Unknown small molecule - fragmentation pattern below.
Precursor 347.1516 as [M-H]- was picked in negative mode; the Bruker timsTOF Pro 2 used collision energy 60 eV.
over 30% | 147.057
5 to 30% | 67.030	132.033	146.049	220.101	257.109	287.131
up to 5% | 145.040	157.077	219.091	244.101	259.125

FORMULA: C20H20N4O2
SMILES: CC(=O)Nc1ccc(C)cc1NC(=O)c1ccc(Cn2cccn2)cc1
